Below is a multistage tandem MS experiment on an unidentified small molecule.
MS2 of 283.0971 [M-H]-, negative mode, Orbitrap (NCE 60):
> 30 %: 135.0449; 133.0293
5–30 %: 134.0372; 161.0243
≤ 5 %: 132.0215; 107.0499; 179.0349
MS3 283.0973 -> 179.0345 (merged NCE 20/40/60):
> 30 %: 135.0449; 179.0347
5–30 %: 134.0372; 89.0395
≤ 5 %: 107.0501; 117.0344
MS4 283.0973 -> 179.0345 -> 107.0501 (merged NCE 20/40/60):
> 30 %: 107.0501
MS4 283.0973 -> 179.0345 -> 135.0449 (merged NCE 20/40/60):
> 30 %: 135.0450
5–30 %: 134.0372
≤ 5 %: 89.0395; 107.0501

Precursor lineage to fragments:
C17H15O4- -(C8H8)-> C9H7O4- -(C2O3)-> C7H7O-
C17H15O4- -(C8H8)-> C9H7O4- -(CO2)-> C8H7O2-
Formula	C17H16O4
Smiles	O=C(C=Cc1ccc(O)c(O)c1)OCCc1ccccc1
Name	Caffeic acid phenethyl ester
